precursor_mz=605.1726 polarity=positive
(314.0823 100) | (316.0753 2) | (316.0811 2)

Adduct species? [2M+Na]+
Write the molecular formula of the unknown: C15H17NO3S
Which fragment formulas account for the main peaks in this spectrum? 314.0823 C15H17NNaO3S+
MS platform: Bruker timsTOF Pro 2
Collision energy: 20/40/60 eV combined
CCS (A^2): 244.9
